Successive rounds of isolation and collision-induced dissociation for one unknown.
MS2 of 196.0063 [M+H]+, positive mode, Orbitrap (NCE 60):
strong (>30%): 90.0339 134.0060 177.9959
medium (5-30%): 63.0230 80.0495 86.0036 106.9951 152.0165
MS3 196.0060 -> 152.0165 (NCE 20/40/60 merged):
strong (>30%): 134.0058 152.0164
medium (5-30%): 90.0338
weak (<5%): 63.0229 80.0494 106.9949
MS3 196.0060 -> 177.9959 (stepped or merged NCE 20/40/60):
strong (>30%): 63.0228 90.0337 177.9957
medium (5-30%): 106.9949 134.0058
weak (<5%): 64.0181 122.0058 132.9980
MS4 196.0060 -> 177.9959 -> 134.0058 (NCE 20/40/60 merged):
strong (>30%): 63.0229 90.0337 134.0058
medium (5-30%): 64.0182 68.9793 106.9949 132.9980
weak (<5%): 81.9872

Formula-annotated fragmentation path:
C8H6NO3S+ -(CO2)-> C7H6NOS+
C8H6NO3S+ -(H2O)-> C8H4NO2S+ -(CO2)-> C7H4NS+
formula: C8H5NO3S
smiles: O=C(O)c1cc2cc[nH]c(=O)c2s1
